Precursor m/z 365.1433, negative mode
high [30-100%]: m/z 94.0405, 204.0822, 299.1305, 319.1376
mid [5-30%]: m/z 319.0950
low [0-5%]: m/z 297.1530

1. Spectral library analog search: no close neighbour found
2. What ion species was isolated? [M+HCOO]-
3. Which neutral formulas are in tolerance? C16H18F2N4O (+0.7 ppm), C13H25ClN4OS (+4.2 ppm), C19H17FN4 (+4.3 ppm); 19 CHNOPSFCl formulas within 5 ppm
4. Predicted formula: C16H18F2N4O
5. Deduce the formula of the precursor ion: C17H19F2N4O3-
6. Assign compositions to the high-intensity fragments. 319.1376 C16H17F2N4O-, 299.1305 C16H16FN4O-, 94.0405 C4H4N3-
7. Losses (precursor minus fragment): CH2O2 (formic acid from the adduct) to 319.1376
8. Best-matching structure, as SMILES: CC(NC(=O)C1(c2ccc(F)cc2F)CCCC1)c1ncn[nH]1
9. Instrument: Orbitrap ID-X
10. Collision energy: 20% (normalized)
